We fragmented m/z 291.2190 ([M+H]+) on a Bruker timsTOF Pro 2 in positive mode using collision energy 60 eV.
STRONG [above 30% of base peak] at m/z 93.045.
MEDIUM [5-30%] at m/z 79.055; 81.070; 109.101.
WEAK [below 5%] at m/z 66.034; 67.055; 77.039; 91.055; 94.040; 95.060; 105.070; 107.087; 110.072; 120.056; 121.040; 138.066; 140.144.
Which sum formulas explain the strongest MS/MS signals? 138.066 C6H8N3O+, 109.101 C8H13+, 93.045 C5H5N2+, 81.070 C6H9+, 79.055 C6H7+, 67.055 C5H7+. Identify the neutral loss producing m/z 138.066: C10H19N. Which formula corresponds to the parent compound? C16H26N4O. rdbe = 6. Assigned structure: Cc1nccc(C(=O)NCC2(N(C)C)CCCCCC2)n1. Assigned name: N-{[1-(dimethylamino)cycloheptyl]methyl}-2-methylpyrimidine-4-carboxamide.
